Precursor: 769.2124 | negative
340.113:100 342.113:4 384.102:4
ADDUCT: [2M-H]-
FORMULA: C19H19N3O4S
INSTRUMENT: Bruker timsTOF Pro 2
COLLISION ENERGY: 40 eV
CCS: 210.2
